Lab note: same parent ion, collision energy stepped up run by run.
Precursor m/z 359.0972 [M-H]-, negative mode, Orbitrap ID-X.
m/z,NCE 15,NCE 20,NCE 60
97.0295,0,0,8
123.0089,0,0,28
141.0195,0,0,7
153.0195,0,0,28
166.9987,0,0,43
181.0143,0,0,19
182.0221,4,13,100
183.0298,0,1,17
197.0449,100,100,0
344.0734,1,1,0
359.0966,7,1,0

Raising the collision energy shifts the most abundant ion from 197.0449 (C9H9O5-) to 182.0221 (C8H6O5-).
- Assign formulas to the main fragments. 197.0449 C9H9O5-, 183.0298 C8H7O5-, 182.0221 C8H6O5-, 181.0143 C8H5O5-, 153.0195 C7H5O4-, 123.0089 C6H3O3-
- Proposed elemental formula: C15H20O10
- Top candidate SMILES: COc1cc(C(=O)OC2OC(CO)C(O)C(O)C2O)cc(O)c1OC
- Identify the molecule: [3,4,5-trihydroxy-6-(hydroxymethyl)oxan-2-yl] 3-hydroxy-4,5-dimethoxybenzoate
